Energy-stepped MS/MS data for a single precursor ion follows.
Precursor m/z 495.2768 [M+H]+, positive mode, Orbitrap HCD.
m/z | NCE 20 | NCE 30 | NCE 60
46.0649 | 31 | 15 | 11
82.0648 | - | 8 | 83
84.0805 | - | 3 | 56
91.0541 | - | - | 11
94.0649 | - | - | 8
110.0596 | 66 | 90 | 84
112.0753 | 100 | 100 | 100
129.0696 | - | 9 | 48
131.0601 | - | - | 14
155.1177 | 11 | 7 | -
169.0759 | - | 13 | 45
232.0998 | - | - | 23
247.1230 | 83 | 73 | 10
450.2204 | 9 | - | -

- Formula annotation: C31H34N4O2
- Structure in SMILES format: CCC(=C(c1ccc(OCCNCC=CC(=O)N(C)C)cc1)c1ccc2[nH]ncc2c1)c1ccccc1
